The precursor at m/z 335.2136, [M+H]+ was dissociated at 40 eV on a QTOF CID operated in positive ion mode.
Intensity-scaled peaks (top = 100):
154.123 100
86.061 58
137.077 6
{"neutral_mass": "334.2057", "candidate_formulas": "C20H31O2P (+0.5 ppm), C19H27FN2O2 (+2.0 ppm), C17H32FO3P (-3.0 ppm), C14H30N4O3S (+7.4 ppm), C17H35O2PS (-9.6 ppm); 20 CHNOPSFCl formulas within 10 ppm", "formula": "C19H27FN2O2", "precursor_ion": "C19H28FN2O2+", "fragments": "154.123 C9H16NO+, 137.077 C9H10F+, 86.061 C4H8NO+", "smiles": "Cc1cc(F)ccc1CCNC(=O)C1COCCN1C1CCCC1"}
